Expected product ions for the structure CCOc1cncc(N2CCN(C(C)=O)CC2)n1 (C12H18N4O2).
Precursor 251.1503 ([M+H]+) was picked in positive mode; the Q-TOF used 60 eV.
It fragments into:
over 30%:
67.029 [C3H3N2+], 83.060 [C4H7N2+], 93.045 [C5H5N2+], 110.072 [C5H8N3+], 138.067 [C6H8N3O+]
5 to 30%:
69.045 [C3H5N2+], 70.066 [C4H8N+], 80.049 [C5H6N+], 81.045 [C4H5N2+], 82.052 [C4H6N2+], 95.024 [C4H3N2O+], 109.040 [C5H5N2O+], 109.077 [C6H9N2+], 111.056 [C5H7N2O+], 112.076 [C6H10NO+], 120.056 [C6H6N3+]
CCS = 162.0
